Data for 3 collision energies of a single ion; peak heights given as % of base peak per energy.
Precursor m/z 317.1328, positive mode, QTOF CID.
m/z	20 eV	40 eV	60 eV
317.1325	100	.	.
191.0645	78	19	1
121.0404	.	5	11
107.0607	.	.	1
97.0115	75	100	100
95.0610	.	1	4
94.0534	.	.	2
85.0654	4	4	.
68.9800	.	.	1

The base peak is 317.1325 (C17H21N2O2S+) when the collision energy is low and 97.0115 (C5H5S+) when it is high.
ADDUCT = [M+H]+
FORMULA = C17H20N2O2S
NAME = 2-(oxan-2-yl)-N-(pyridin-3-yl)-N-[(thiophen-3-yl)methyl]acetamide
SMILES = O=C(CC1CCCCO1)N(Cc1ccsc1)c1cccnc1
